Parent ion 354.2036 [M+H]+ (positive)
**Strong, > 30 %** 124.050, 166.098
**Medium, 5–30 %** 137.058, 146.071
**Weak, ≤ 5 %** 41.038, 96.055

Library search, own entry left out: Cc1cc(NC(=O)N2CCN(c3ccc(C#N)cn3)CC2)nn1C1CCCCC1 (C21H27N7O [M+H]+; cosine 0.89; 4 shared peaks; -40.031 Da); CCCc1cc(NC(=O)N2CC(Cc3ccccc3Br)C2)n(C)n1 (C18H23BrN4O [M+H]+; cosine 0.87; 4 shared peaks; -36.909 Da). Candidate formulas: C18H23N7O (-0.2 ppm), C15H32NO6P (-1.1 ppm), C17H33ClFNOS (+2.2 ppm), C17H27N3O5 (+3.5 ppm), C15H29F2N3O2S (+4.2 ppm); 19 CHNOPSFCl formulas within 5 ppm. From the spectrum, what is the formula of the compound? C18H23N7O. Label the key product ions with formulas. 166.098 C8H12N3O+; 146.071 C8H8N3+; 137.058 C6H7N3O+; 124.050 C5H6N3O+; 96.055 C4H6N3+. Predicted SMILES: CCCc1cc(NC(=O)N2CCN(c3ccc(C#N)cn3)CC2)n(C)n1. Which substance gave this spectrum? 4-(5-cyanopyridin-2-yl)-N-(1-methyl-3-propyl-1H-pyrazol-5-yl)piperazine-1-carboxamide. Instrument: Orbitrap ID-X. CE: 60% (normalized).
